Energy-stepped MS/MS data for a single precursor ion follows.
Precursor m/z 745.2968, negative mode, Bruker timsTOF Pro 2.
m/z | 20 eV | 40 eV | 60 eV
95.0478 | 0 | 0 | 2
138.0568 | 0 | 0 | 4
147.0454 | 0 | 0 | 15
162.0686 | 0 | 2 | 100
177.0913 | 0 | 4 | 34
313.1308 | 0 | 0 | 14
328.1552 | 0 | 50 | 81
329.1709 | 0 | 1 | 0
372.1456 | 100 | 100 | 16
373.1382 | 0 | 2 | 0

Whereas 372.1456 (C20H22NO6-) is the most intense fragment under gentle conditions, 162.0686 (C10H10O2-) prevails under harsh ones.
ADDUCT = [2M-H]-
FORMULA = C20H23NO6
SMILES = COc1cc2c(cc1OC)C(CC(=O)O)N(C(=O)c1cc(C)oc1C)CC2
NAME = 2-[2-(2,5-dimethylfuran-3-carbonyl)-6,7-dimethoxy-1,2,3,4-tetrahydroisoquinolin-1-yl]acetic acid
